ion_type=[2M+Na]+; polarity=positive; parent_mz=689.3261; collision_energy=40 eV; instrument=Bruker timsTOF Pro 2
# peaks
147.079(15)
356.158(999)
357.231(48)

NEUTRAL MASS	333.1689
FORMULA	C17H23N3O4
RDBE	8
SMILES	CC1CN(C(=O)C2OCC(=O)N(C)C2c2cccnc2)CCCO1
NAME	rac-(5R,6S)-4-methyl-6-(2-methyl-1,4-oxazepane-4-carbonyl)-5-(pyridin-3-yl)morpholin-3-one
